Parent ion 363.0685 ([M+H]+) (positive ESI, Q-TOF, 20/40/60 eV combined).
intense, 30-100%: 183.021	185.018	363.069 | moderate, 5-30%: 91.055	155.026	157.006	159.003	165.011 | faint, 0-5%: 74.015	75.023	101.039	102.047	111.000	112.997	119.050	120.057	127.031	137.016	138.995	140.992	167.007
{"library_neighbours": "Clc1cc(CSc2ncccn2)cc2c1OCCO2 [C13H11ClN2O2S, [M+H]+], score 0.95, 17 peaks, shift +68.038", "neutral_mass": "362.0604", "formula": "C16H15ClN4O2S", "groups": "thioether; benzene ring; pyrimidine; aryl chloride", "smiles": "C1COc2cc(CSc3nc4nc(C)cc(C)n4n3)cc(Cl)c2O1"}
